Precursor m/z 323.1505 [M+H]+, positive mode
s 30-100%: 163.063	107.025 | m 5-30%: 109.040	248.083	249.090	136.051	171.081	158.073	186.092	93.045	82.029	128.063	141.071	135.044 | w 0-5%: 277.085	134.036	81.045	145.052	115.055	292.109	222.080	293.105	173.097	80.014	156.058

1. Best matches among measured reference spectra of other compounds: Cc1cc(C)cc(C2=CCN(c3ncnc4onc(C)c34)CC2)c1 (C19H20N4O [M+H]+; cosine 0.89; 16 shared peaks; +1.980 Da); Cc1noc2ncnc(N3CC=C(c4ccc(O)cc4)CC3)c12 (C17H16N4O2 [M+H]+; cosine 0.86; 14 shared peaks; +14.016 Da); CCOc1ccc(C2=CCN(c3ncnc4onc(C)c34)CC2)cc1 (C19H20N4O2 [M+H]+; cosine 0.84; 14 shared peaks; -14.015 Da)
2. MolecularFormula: C18H18N4O2
3. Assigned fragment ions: 248.083 C15H10N3O+, 163.063 C7H7N4O+, 136.051 C6H6N3O+
4. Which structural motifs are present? methoxy, benzene ring, pyrimidine
5. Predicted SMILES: COc1cccc(C2=CCN(c3ncnc4onc(C)c34)CC2)c1
6. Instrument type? Bruker timsTOF Pro 2
7. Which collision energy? 40 eV
8. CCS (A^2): 182.4
